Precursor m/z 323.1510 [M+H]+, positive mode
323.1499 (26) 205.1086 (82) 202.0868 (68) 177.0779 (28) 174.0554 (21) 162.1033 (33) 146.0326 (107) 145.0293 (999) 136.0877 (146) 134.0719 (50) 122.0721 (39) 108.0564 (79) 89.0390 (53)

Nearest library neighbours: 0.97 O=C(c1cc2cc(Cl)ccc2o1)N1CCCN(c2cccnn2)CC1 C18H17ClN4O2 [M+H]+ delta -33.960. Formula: C18H18N4O2. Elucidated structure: O=C(c1cc2ccccc2o1)N1CCCN(c2cccnn2)CC1. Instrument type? Bruker timsTOF Pro 2. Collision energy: 40 eV. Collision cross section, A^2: 171.6.
